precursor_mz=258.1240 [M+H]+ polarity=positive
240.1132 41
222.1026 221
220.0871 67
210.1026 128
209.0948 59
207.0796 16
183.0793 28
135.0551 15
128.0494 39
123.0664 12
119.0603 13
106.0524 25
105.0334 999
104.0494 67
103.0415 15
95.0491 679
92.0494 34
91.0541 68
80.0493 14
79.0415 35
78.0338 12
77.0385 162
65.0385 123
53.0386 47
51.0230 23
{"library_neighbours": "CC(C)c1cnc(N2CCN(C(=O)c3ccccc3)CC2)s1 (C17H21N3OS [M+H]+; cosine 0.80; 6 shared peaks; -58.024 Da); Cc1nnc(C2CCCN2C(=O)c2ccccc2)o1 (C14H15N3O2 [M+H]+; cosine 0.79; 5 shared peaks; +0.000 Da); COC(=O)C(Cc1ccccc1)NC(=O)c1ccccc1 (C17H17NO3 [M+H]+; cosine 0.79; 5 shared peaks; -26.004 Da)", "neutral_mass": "257.1164", "formula": "C14H15N3O2", "fragments": "222.1026 C14H12N3+, 105.0334 C7H5O+, 77.0385 C6H5+", "smiles": "O=C(Nc1cc(C2CCCO2)n[nH]1)c1ccccc1", "instrument": "Orbitrap ID-X", "collision_energy": "NCE 60%"}
